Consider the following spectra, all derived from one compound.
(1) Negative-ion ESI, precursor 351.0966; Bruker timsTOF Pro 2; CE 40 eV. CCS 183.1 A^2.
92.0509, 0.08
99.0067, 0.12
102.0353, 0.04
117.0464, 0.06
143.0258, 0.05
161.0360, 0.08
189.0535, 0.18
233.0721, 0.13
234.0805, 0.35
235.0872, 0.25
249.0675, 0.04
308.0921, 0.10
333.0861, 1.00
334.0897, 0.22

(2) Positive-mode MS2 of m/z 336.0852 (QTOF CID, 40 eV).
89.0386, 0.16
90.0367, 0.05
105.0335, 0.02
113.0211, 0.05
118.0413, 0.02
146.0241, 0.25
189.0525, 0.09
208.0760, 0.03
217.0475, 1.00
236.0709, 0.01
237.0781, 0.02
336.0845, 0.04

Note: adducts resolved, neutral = 352.1039 from 351.0966 as [M-H]-, 352.1045 from 336.0852 as [M+H-NH3]+.
{"formula": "C17H15F3N2O3", "fragments": "from the [M-H]- precursor, 333.0861 C17H12F3N2O2-; 235.0872 C15H11N2O-; 233.0721 C15H9N2O-; 189.0535 C9H8F3O-; 99.0067 C2H2F3O-", "smiles": "FC(F)(F)COCc1ccc(C(=O)Nc2ccccc2C(N)=O)cc1"}
